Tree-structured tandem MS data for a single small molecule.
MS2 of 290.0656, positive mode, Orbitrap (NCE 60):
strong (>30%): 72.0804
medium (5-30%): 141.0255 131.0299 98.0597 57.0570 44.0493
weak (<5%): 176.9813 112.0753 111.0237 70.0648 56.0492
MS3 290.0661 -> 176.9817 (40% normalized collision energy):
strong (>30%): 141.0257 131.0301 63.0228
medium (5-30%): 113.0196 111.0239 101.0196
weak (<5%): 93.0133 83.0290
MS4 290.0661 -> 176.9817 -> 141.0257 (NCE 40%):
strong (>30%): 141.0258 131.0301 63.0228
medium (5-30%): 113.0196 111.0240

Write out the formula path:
C12H14F2NO3S+ -(C6H11NO)-> C6H3F2O2S+
adduct: [M+H]+
formula: C12H13F2NO3S
smiles: CN(C(=O)CS(=O)(=O)c1cc(F)ccc1F)C1CC1
